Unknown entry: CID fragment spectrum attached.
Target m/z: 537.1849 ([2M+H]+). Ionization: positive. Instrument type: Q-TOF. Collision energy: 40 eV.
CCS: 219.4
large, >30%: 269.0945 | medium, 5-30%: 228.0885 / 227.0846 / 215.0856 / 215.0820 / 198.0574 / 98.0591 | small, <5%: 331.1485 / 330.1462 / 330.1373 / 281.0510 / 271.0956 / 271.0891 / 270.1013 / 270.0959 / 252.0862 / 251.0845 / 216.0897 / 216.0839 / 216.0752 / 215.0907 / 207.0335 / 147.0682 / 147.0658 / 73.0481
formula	C12H16N2O3S
smiles	Cc1ccc(S(=O)(=O)N2CCNC(=O)CC2)cc1
name	1-(4-methylbenzenesulfonyl)-1,4-diazepan-5-one
